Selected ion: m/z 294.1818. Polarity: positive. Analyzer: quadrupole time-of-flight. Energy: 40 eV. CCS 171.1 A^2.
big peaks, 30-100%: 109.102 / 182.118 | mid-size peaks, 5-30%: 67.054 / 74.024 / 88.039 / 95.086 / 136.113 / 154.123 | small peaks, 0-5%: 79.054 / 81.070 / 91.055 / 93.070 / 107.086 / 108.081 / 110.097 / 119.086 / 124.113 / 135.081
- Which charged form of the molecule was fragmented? [M+H]+
- Formulas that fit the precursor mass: C12H24FN3O4 (-1.9 ppm), C15H23N3O3 (+2.0 ppm), C14H28ClNO3 (-4.3 ppm), C10H24ClN7O (+4.9 ppm); 13 CHNOPSFCl formulas within 10 ppm
- Provide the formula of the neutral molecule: C15H23N3O3
- Which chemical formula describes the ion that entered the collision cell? C15H24N3O3+
- Note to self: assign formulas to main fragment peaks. 182.118 C10H16NO2+; 154.123 C9H16NO+; 136.113 C9H14N+; 109.102 C8H13+; 95.086 C7H11+; 88.039 C3H6NO2+; 74.024 C2H4NO2+; 67.054 C5H7+
- Can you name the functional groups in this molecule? carboxylic acid; tertiary amine; pyrrolidine
- Annotation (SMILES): CCCc1noc(CN2C(C(=O)O)CC3CCCCC32)n1
